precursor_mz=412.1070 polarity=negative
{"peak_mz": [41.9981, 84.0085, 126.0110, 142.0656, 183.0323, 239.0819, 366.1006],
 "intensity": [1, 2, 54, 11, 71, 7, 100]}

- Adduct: [M+HCOO]-
- What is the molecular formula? C20H18ClN3O2
- Annotated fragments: 366.1006 C20H17ClN3O2-; 183.0323 C8H8ClN2O-; 126.0110 C6H5ClN-
- Resolved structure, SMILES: O=C(CCc1ccc2ccccc2n1)NCC(=O)Nc1ccc(Cl)cc1
- Which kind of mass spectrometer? Orbitrap ID-X
- Energy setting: merged NCE 15/20/60
